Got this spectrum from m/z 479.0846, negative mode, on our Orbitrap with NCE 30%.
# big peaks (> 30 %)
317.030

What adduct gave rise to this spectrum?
[M-H]-
Monoisotopic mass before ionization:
480.0904
Possible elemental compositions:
C18H12F4N8O4 (+0.2 ppm), C16H30Cl2N2O6S2 (-0.7 ppm), C21H28ClF2O2PS2 (-1.3 ppm), C16H24Cl2F6O5 (+2.9 ppm), C21H20O13 (+3.1 ppm); 247 CHNOPSFCl formulas within 5 ppm
State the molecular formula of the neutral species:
C21H20O13
Class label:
Phenylpropanoids and polyketides / Flavonoids
NP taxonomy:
Shikimates and Phenylpropanoids / Flavonoids / Flavonols
Detected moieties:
phenol; alcohol; glycoside; benzene ring
Enter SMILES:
O=c1c(O)c(-c2ccc(O)c(O)c2)oc2c(OC3OC(CO)C(O)C(O)C3O)c(O)cc(O)c12
Name:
Gossypin
